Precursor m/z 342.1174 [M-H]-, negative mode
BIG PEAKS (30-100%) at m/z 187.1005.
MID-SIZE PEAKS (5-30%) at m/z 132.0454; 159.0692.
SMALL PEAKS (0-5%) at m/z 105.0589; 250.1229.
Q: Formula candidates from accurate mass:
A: C9H17ClF3N9 (-0.2 ppm), C19H21NO3S (+1.3 ppm), C9H16F3N7O4 (+9.0 ppm), C14H19F2N5OS (-9.2 ppm), C12H22FNO9 (-9.3 ppm); 64 CHNOPSFCl formulas within 10 ppm
Q: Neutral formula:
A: C19H21NO3S
Q: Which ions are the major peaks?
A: 187.1005 C12H13NO-; 159.0692 C10H9NO-; 132.0454 C8H6NO-
Q: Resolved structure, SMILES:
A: O=C(Nc1cccc(CS(=O)(=O)Cc2ccccc2)c1)C1CCC1
Q: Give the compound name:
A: N-[3-(phenylmethanesulfonylmethyl)phenyl]cyclobutanecarboxamide
Q: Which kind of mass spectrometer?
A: Bruker timsTOF Pro 2
Q: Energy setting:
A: 40 eV
Q: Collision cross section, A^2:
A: 182.0
